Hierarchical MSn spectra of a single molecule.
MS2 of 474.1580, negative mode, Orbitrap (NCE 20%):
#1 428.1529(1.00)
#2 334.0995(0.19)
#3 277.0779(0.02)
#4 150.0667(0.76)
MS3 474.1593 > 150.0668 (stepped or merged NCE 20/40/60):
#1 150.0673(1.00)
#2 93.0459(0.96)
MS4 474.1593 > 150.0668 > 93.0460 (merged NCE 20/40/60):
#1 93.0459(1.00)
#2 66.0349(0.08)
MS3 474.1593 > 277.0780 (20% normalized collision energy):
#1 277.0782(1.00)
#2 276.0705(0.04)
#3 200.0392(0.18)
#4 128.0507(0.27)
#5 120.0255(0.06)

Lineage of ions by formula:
C25H21FN5O4- -(C18H13FN2O3)-> C7H8N3O- -(C2H3NO)-> C5H5N2-
C25H21FN5O4- -(C8H11N3O3)-> C17H10FN2O-
How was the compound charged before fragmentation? [M+HCOO]-. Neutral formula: C24H20FN5O2. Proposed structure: O=C(Cc1cn(-c2ccccc2)nc1-c1ccc(F)cc1)NCC(=O)Nc1cccnc1.
